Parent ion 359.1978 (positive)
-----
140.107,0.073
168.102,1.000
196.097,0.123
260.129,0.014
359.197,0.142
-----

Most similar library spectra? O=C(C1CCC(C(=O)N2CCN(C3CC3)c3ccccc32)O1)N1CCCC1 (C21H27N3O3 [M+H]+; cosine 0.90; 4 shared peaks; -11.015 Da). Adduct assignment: [M+H]+. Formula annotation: C20H26N2O4. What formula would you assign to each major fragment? 196.097 C10H14NO3+; 168.102 C9H14NO2+; 140.107 C8H14NO+. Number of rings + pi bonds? 9. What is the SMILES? COc1cccc(C2(NC(=O)C3CCC(C(=O)N4CCCC4)O3)CC2)c1. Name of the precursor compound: rac-(2R,5S)-N-[1-(3-methoxyphenyl)cyclopropyl]-5-(pyrrolidine-1-carbonyl)oxolane-2-carboxamide. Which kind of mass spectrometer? Bruker timsTOF Pro 2. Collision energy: 20 eV. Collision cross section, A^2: 191.7.
